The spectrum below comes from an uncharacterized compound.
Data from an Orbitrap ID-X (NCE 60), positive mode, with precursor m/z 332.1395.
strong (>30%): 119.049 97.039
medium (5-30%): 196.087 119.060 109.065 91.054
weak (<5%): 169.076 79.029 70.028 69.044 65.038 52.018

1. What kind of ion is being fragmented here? [M+H]+
2. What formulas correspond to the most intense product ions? 196.087 C12H10N3+; 119.049 C8H7O+; 91.054 C7H7+; 79.029 C4H3N2+
3. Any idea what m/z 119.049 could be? C8H7O+
4. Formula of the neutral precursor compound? C20H17N3O2
5. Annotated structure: Cc1cccc(C(=O)N(C(=O)c2cccc(C)c2)c2ncccn2)c1
